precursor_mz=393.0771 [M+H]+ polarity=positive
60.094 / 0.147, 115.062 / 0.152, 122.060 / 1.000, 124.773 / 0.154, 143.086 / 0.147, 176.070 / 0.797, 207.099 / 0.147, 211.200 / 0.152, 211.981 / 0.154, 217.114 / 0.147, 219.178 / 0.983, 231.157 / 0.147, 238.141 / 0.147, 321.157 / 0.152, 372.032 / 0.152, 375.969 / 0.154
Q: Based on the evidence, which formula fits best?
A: C19H18Cl2N2O3
Q: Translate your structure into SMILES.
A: c1cccc2c1OCCC(=O)N2CC(=O)NC(C)c1cccc(Cl)c1Cl
Q: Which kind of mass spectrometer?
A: Bruker timsTOF Pro 2
Q: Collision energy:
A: 40 eV
Q: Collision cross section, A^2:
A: 257.8
